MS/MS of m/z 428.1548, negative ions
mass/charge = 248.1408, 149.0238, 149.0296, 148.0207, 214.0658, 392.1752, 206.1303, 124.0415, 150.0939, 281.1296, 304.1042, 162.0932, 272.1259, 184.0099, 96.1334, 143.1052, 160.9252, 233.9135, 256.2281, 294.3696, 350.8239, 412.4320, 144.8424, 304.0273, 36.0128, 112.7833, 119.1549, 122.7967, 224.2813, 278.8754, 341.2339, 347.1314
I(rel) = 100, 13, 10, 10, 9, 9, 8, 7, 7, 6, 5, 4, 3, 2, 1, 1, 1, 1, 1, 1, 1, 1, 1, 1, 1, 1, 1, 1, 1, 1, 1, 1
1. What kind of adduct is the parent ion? [M+Cl]-
2. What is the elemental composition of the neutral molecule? C20H25F2N3O3
3. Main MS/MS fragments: 392.1752 C20H24F2N3O3-, 281.1296 C17H17N2O2-, 272.1259 C17H16F2N-, 248.1408 C13H18N3O2-, 206.1303 C11H16N3O-, 149.0238 C8H5O3-, 148.0207 C8H3FNO-
4. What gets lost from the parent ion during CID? ClH (hydrogen chloride) to 392.1752
5. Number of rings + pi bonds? 9
6. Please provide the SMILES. c1(F)c(F)cccc1CNC(=O)C12CC(CNC(C)=O)(C1)OC21CCNCC1
7. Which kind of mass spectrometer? Bruker timsTOF Pro 2
8. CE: 40 eV
9. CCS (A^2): 201.9
